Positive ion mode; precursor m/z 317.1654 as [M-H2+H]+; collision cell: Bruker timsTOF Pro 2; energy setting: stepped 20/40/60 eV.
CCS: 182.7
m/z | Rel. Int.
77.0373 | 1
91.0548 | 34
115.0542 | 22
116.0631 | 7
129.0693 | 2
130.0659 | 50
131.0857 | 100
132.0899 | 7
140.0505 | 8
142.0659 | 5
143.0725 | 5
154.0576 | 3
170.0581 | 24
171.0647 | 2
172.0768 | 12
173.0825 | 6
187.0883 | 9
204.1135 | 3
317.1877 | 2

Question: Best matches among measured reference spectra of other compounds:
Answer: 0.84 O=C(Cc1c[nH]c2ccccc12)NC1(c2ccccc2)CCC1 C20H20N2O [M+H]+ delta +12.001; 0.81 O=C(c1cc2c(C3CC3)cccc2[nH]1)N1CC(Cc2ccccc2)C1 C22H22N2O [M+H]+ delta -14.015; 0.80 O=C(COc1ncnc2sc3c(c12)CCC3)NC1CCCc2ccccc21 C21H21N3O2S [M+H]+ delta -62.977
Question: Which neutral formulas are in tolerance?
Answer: C13H24ClFN6 (+0.9 ppm), C21H22N2O (+1.8 ppm), C15H24F2N2O3 (-5.4 ppm), C16H22F4N2 (+5.9 ppm); 26 CHNOPSFCl formulas within 10 ppm
Question: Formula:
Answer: C21H22N2O
Question: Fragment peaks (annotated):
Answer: 172.0768 C11H10NO+, 131.0857 C10H11+, 130.0659 C9H8N+, 115.0542 C9H7+, 91.0548 C7H7+
Question: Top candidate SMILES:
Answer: c1ccc2[nH]cc(CCC(=O)NC3CCCc4ccccc43)c2c1
